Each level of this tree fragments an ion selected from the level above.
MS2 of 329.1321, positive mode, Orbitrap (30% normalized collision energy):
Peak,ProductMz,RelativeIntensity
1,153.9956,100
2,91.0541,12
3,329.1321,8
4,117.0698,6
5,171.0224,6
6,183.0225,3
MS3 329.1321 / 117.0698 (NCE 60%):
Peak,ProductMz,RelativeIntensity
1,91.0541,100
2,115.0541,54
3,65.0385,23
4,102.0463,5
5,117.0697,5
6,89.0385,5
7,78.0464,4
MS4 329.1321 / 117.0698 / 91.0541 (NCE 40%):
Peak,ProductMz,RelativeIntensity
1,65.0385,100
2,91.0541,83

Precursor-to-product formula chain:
C18H21N2O2S+, minus C9H12N2O2S gives C9H9+, minus C2H2 gives C7H7+
Question: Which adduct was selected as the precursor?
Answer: [M+H]+
Question: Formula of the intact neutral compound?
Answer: C18H20N2O2S
Question: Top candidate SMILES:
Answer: NC(=O)c1csc(C(=O)N2CCCC2CCc2ccccc2)c1
